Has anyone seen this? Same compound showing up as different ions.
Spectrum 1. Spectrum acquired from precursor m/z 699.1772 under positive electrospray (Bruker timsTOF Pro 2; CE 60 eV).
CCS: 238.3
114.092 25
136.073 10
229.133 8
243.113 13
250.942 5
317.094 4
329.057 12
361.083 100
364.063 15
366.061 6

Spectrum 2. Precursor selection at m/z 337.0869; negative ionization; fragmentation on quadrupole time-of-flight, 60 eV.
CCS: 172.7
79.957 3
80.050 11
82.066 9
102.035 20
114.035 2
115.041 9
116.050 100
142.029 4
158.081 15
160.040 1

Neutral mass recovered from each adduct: 338.0940 from 699.1772 as [2M+Na]+, 338.0942 from 337.0869 as [M-H]-.
{"formula": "C15H18N2O5S", "fragments": "from the [M-H]- precursor, 158.081 C7H12NO3-; 116.050 C8H6N-; 102.035 C7H4N-; 82.066 C5H8N-; 80.050 C5H6N-", "smiles": "COCC1(C(=O)O)CCCN1S(=O)(=O)Cc1cccc(C#N)c1", "name": "1-[(3-cyanophenyl)methanesulfonyl]-2-(methoxymethyl)pyrrolidine-2-carboxylic acid"}
